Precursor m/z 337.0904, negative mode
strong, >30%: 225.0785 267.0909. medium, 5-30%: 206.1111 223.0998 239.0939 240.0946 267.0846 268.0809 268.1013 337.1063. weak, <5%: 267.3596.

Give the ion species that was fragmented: [M-H]-
Calculate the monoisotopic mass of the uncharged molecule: 338.0991
Candidate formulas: C10H22ClF2N2O4P (+0.9 ppm), C11H9F3N10 (+3.8 ppm), C15H13F3N4O2 (-4.1 ppm), C11H18N2O10 (+4.5 ppm); 87 CHNOPSFCl formulas within 10 ppm
Empirical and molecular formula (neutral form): C15H13F3N4O2
Give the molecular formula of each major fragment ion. 267.0909 C14H11N4O2-; 239.0939 C13H11N4O-; 225.0785 C12H9N4O-
Which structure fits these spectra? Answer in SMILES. Cc1ccccc1-n1ncc2c(=O)n(CC(O)C(F)(F)F)cnc21
Instrument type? Bruker timsTOF Pro 2
CE: 20 eV
Collision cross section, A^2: 184.9
